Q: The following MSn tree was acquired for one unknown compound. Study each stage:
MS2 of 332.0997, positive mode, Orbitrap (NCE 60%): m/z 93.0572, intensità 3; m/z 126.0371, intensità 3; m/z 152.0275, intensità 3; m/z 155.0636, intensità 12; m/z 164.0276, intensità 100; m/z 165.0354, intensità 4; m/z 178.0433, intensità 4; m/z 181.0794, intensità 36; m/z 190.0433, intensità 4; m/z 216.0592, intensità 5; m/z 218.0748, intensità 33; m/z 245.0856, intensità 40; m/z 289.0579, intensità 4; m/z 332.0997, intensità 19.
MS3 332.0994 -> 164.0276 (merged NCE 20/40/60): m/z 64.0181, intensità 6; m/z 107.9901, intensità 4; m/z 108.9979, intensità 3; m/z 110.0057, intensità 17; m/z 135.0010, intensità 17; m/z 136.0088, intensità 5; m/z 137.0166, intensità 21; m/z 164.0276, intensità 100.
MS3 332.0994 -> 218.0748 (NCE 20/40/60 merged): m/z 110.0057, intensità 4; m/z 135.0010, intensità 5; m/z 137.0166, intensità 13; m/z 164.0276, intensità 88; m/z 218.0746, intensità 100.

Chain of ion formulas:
C15H18N5S2+ -(C8H12N2S)-> C7H6N3S+
C15H18N5S2+ -(C4H6N2S)-> C11H12N3S+
Adduct	[M+H]+
Formula	C15H17N5S2
Smiles	CCc1nnc(C2CCN(c3ncnc4ccsc34)CC2)s1
